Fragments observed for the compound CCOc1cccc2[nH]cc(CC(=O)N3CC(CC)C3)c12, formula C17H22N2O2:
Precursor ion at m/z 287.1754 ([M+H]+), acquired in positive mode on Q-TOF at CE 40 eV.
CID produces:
m/z (Th)	86.0977	103.0547	118.0660	129.0708	130.0665	131.0738	145.0533	146.0606	146.0970	156.0818	159.0683	174.0922
height	0.189	0.038	0.075	0.064	0.322	0.351	0.254	0.731	0.776	0.044	0.099	1.000
label	C5H12N+	-	C8H8N+	-	C9H8N+	C9H9N+	C9H7NO+	C9H8NO+	C10H12N+	C11H10N+	C10H9NO+	C11H12NO+
CCS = 253.2
